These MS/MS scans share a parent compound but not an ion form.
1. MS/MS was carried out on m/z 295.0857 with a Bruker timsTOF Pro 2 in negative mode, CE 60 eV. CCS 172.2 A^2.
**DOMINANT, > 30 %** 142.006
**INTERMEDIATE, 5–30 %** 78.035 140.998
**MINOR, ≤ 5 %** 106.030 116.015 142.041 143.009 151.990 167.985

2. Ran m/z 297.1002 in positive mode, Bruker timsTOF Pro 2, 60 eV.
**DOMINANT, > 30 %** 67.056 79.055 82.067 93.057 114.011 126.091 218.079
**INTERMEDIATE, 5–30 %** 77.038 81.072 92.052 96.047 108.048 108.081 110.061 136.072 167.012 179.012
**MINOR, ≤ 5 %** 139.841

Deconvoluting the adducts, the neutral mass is 296.0930 from 295.0857 as [M-H]-; 296.0929 from 297.1002 as [M+H]+.
{"formula": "C14H17ClN2O3", "fragments": "from the [M-H]- precursor, 142.006 C6H5ClNO-, 78.035 C5H4N-", "smiles": "CCC1CC(C(=O)Nc2cccc(Cl)c2O)CC(=O)N1"}
